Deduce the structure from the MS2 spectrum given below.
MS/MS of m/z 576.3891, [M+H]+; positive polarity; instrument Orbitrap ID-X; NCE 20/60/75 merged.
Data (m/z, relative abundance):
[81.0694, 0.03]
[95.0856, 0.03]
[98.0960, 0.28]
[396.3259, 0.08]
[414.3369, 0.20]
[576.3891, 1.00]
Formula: C33H53NO7
Smiles: CC1CCC2C(C)C3CCC4C(CC5C4CC(=O)C4CCC(OC6OC(CO)C(O)C(O)C6O)CC45C)C3CN2C1
Name: 6-oxocevan-2-yl hexopyranoside
Main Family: Liliaceae
